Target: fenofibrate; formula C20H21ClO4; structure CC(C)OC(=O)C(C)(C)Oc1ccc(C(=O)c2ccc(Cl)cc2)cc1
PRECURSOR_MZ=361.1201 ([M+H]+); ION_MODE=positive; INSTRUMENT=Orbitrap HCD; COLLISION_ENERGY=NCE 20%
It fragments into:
m/z | 233.036 | 138.994 | 361.120 | 121.028
Relative | 100 | 9 | 5 | 3
label | C13H10ClO2+ | C7H4ClO+ | C20H22ClO4+ | C7H5O2+
